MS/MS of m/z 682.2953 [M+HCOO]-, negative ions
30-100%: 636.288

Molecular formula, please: C38H43N3O4S. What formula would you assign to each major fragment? 636.288 C38H42N3O4S-. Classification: Pyridines and derivatives / Phenylpyridines. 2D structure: CCOc1ccc(-c2ccc(Cn3c(CC(C)(C)C(=O)O)c(SC(C)(C)C)c4cc(OCc5ccc(C)cn5)ccc43)cc2)cn1. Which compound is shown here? Fiboflapon. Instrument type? Orbitrap ID-X. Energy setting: 15% (normalized).
